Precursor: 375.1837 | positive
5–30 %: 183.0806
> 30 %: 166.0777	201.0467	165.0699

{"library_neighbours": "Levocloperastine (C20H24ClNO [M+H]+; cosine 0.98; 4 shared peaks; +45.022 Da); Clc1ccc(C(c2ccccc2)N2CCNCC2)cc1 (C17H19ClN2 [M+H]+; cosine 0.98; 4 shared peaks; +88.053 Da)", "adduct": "[M+H]+", "candidate_formulas": "C21H27ClN2O2 (+0.8 ppm), C12H23FN10OS (+0.9 ppm), C16H30ClF3N2S (-1.6 ppm), C17H28FN2O4P (-1.7 ppm), C10H28FN8O2PS (-3.6 ppm); 40 CHNOPSFCl formulas within 5 ppm", "formula": "C21H27ClN2O2", "precursor_ion": "C21H28ClN2O2+", "fragments": "201.0467 C13H10Cl+, 166.0777 C13H10+, 165.0699 C13H9+", "rdbe": "9", "class": "Diphenylmethanes", "groups": "alcohol; tertiary amine; benzene ring; piperazine; aryl chloride", "smiles": "OCCOCCN1CCN(C(c2ccccc2)c2ccc(Cl)cc2)CC1", "name": "hydroxyzine", "instrument": "Orbitrap ID-X", "collision_energy": "60% (normalized)"}
